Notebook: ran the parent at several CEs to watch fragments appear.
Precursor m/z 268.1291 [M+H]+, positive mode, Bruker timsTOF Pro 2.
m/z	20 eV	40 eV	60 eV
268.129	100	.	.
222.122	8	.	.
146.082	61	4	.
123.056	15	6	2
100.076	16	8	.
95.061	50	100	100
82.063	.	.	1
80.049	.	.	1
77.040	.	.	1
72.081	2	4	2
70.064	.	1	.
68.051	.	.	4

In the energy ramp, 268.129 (C12H18N3O4+) starts as the base peak and 95.061 (C5H7N2+) ends as it.
Question: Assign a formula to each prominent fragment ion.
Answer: 146.082 C6H12NO3+, 123.056 C6H7N2O+, 100.076 C5H10NO+, 95.061 C5H7N2+
Question: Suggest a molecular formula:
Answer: C12H17N3O4
Question: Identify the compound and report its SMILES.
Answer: CC1CN(C(=O)Cc2cnn(C)c2)CC(C(=O)O)O1
